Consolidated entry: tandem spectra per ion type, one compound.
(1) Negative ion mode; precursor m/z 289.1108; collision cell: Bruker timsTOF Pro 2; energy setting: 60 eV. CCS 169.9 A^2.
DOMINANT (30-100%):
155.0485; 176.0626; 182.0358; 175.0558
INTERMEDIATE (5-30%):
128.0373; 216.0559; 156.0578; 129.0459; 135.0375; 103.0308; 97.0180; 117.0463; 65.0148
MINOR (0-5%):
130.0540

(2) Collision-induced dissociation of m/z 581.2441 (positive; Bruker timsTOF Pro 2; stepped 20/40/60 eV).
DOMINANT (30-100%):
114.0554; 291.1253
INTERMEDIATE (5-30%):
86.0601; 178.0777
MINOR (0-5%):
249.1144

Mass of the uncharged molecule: 290.1181 from 289.1108 as [M-H]-; 290.1184 from 581.2441 as [2M+H]+.
Based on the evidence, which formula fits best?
C14H15FN4O2
Which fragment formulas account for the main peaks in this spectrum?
from the [M-H]- precursor, 182.0358 C10H4N3O-, 176.0626 C9H7FN3-, 65.0148 C3HN2-
Suggested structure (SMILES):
CC(=O)N(C)CC(=O)Nc1ccc(-n2cccn2)c(F)c1
Identity:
N-[3-fluoro-4-(1H-pyrazol-1-yl)phenyl]-2-(N-methylacetamido)acetamide
